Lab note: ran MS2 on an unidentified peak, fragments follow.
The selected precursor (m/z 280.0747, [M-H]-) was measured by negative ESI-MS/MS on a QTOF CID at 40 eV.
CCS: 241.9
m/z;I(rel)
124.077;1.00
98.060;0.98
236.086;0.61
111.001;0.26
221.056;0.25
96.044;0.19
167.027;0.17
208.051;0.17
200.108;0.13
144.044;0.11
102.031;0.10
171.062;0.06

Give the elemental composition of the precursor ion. C14H15ClNO3-. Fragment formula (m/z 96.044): C5H6NO-. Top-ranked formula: C14H16ClNO3. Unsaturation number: 7. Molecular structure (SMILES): CC(NC(=O)C1(C(=O)O)CCC1)c1cccc(Cl)c1. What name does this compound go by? 1-{[(1R)-1-(3-chlorophenyl)ethyl]carbamoyl}cyclobutane-1-carboxylic acid.
